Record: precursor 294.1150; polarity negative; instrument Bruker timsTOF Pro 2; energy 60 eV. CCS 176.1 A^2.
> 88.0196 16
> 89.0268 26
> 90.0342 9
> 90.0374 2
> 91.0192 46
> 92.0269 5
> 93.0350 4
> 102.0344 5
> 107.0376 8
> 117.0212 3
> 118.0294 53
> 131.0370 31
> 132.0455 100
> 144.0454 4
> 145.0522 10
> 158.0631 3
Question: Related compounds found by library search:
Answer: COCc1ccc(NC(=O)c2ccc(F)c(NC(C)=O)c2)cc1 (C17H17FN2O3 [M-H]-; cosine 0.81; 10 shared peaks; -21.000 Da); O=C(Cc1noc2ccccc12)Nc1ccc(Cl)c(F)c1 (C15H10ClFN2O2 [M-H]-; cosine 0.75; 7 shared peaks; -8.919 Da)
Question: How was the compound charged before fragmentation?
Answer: [M-H]-
Question: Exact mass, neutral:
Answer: 295.1220
Question: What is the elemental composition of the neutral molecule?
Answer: C15H18FNO4
Question: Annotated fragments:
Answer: 132.0455 C8H6NO-, 118.0294 C7H4NO-, 91.0192 C6H3O-
Question: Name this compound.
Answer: 3-fluoro-4-[3-(5-methyloxolan-2-yl)propanamido]benzoic acid
Question: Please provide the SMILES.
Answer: CC1CCC(CCC(=O)Nc2ccc(C(=O)O)cc2F)O1
